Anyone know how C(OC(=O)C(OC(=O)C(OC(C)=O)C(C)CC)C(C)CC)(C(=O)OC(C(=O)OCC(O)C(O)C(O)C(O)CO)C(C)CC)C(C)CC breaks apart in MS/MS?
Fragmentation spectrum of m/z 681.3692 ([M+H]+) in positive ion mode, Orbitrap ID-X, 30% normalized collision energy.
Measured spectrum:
69.034; 3%
69.070; 63%
81.033; 2%
83.049; 2%
87.080; 10%
97.065; 4%
111.044; 6%
129.055; 11%
129.091; 100%
157.086; 65%
173.154; 10%
189.076; 4%
207.087; 2%
229.144; 3%
271.155; 10%
